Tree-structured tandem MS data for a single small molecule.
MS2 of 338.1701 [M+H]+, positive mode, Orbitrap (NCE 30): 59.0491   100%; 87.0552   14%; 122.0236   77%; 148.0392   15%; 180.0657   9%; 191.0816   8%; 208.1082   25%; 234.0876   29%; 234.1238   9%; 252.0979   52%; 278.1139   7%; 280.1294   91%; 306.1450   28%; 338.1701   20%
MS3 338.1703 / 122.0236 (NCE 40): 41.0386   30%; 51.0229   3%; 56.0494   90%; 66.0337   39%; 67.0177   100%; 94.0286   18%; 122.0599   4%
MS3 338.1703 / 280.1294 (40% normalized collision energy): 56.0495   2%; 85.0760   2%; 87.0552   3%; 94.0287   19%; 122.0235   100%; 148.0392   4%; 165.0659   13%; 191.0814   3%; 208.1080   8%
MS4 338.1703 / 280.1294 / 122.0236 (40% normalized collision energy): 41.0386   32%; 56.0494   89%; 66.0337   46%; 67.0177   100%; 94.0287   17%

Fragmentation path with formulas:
C16H24N3O5+, minus C10H20N2O3 gives C6H4NO2+
C16H24N3O5+, minus C3H6O gives C13H18N3O4+, minus C7H14N2O2 gives C6H4NO2+
formula	C16H23N3O5
smiles	c1cc(C(=O)N2CCN(C(=O)OCC)CC2)cc(OCCOC)n1
